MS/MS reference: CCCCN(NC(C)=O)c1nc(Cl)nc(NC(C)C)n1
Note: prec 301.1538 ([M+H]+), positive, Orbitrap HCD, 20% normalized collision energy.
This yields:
167.0926 2
203.0806 33
245.0910 100
259.1430 28
301.1540 51
